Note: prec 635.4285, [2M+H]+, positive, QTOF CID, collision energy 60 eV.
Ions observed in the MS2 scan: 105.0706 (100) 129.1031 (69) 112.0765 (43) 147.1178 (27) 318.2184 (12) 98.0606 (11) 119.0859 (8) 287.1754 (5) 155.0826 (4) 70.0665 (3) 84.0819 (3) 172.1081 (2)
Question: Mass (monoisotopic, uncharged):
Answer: 317.2103
Question: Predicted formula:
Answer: C18H27N3O2
Question: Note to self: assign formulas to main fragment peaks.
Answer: 129.1031 C6H13N2O+; 112.0765 C6H10NO+; 105.0706 C8H9+
Question: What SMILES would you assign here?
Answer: CC(C)Cc1ccccc1CNC(=O)NC1CCC(=O)N(C)C1
Question: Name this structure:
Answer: 1-(1-methyl-6-oxopiperidin-3-yl)-3-{[2-(2-methylpropyl)phenyl]methyl}urea
